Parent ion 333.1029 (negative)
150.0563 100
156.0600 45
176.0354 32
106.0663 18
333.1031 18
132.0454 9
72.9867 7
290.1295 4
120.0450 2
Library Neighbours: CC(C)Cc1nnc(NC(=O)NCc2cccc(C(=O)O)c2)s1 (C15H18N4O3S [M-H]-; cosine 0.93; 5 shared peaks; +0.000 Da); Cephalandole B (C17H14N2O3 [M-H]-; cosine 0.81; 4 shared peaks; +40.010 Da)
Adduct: [M-H]-
Formula: C15H18N4O3S
Precursor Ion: C15H17N4O3S-
Smiles: CC(C)(C)c1nnc(NC(=O)NCc2cccc(C(=O)O)c2)s1
Name: 3-({[(5-tert-butyl-1,3,4-thiadiazol-2-yl)carbamoyl]amino}methyl)benzoic acid
Instrument: Bruker timsTOF Pro 2
Collision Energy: 20/40/60 eV combined
Ccs: 177.9
